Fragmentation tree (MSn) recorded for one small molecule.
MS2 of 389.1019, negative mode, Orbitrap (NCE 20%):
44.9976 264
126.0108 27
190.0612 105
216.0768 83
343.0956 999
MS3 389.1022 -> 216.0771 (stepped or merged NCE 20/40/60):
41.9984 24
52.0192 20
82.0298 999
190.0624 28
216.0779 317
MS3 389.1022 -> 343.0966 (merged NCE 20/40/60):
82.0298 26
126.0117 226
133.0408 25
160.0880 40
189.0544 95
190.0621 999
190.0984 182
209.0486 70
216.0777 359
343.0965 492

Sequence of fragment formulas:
C18H18ClN4O4- -(C7H8ClNO2)-> C11H10N3O2-
C18H18ClN4O4- -(CH2O2)-> C17H16ClN4O2-
Q: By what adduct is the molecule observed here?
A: [M+HCOO]-
Q: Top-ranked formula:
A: C17H17ClN4O2
Q: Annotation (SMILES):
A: O=C(CN1CCN(c2cccc(Cl)c2)C1=O)NCc1cccnc1
